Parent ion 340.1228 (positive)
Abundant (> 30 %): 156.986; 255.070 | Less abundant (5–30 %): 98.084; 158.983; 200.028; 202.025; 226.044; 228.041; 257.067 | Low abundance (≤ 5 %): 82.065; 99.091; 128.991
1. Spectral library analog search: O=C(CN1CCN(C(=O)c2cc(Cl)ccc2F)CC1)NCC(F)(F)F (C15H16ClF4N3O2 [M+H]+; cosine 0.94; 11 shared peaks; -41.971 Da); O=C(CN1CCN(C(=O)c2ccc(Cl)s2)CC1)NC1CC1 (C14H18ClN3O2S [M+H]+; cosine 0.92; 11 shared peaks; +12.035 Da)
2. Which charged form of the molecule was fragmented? [M+H]+
3. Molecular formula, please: C16H19ClFN3O2
4. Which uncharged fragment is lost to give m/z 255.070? C4H7NO
5. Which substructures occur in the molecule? amide, tertiary amine, benzene ring, piperazine, aryl fluoride, aryl chloride
6. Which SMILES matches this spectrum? O=C(CN1CCN(C(=O)c2cc(Cl)ccc2F)CC1)NC1CC1
7. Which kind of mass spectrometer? Bruker timsTOF Pro 2
8. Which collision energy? 40 eV
9. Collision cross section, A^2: 185.6
